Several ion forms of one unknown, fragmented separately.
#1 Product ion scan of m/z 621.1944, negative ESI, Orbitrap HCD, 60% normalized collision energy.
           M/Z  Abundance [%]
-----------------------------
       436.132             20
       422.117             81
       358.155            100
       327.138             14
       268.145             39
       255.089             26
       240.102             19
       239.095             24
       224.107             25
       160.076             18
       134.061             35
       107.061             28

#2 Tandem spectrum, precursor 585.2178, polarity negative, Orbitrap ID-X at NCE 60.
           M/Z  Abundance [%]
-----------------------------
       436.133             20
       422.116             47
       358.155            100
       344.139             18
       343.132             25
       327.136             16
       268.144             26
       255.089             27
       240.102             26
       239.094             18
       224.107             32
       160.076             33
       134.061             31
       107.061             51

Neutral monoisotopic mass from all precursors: 586.2250 from 621.1944 as [M+Cl]-; 586.2251 from 585.2178 as [M-H]-.
Q: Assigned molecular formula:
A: C32H34N4O5S
Q: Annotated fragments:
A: from the [M+Cl]- precursor, 422.117 C22H20N3O4S-, 268.145 C16H18N3O-, 160.076 C10H10NO-, 134.061 C8H8NO-, 107.061 C6H7N2-
Q: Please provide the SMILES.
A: COc1ccc(-c2cccc(C(=O)N(C)C)c2)cc1S(=O)(=O)Nc1cccc(NCCNC(=O)c2cccc(C)c2)c1
Q: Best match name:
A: Orexin 2 Receptor Agonist
